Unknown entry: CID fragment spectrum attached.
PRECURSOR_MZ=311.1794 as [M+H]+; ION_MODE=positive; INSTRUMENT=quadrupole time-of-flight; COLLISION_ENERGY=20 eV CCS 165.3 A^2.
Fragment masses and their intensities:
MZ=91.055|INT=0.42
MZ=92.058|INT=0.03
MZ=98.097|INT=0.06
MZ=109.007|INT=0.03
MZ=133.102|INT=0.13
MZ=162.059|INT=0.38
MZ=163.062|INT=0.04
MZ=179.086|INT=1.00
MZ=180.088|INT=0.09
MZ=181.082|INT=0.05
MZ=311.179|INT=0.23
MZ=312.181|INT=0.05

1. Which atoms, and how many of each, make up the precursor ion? C16H27N2O2S+
2. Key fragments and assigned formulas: 162.059 C6H12NO2S+, 133.102 C10H13+, 91.055 C7H7+
3. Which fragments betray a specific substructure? 91.055 = benzyl/tropylium
4. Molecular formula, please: C16H26N2O2S
5. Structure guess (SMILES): CC1CCCN(S(=O)(=O)NC(C)CCc2ccccc2)C1
